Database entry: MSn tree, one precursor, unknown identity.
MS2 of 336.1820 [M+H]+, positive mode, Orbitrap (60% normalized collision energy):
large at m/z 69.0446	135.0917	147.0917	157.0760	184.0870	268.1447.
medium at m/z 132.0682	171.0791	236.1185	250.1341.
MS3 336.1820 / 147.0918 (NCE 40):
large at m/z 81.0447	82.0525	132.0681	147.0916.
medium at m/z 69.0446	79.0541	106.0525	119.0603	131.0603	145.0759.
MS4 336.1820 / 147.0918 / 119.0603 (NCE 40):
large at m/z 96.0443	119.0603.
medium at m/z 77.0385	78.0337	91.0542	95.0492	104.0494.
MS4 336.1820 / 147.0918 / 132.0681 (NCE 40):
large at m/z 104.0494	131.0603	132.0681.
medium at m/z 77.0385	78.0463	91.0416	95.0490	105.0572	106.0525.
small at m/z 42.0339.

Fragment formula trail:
C19H22N5O+, minus C10H11N3O gives C9H11N2+, minus C2H4 gives C7H7N2+
C19H22N5O+, minus C10H11N3O gives C9H11N2+, minus CH3 gives C8H8N2+
Based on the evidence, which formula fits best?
C19H21N5O
Propose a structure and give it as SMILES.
OC(c1ncc[nH]1)C1CCN(c2cnc(-c3ccccc3)cn2)CC1
